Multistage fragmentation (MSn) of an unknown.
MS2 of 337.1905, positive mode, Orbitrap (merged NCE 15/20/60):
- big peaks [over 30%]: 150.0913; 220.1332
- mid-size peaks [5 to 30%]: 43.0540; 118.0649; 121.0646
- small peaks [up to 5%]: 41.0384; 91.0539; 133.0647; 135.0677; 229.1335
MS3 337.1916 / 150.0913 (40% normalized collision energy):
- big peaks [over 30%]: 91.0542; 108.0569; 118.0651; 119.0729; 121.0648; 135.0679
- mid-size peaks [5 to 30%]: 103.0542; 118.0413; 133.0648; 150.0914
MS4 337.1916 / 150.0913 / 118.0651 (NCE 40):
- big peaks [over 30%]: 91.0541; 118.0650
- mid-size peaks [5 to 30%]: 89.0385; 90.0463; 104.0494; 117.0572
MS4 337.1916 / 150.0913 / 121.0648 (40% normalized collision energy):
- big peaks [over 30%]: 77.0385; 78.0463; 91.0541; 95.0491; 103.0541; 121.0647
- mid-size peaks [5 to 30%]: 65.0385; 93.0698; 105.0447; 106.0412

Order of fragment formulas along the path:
C21H25N2O2+, minus C12H13NO gives C9H12NO+, minus CH4O gives C8H8N+
C21H25N2O2+, minus C12H13NO gives C9H12NO+, minus CH3N gives C8H9O+
Q: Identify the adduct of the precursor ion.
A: [M+H]+
Q: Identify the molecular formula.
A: C21H24N2O2
Q: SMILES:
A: COc1ccc(C(CNC(=O)C(C)C)c2c[nH]c3ccccc23)cc1
